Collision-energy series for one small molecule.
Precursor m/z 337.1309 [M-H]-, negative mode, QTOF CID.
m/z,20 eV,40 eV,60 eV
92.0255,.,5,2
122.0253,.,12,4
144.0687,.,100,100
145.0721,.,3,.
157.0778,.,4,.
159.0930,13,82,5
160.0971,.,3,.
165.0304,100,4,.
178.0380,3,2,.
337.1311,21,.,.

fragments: 165.0304 C7H5N2O3-; 159.0930 C10H11N2-; 122.0253 C6H4NO2-
formula: C18H18N4O3
smiles: Cn1c(CCNC(=O)c2ccc([N+](=O)[O-])cc2)nc2cc(C)ccc21
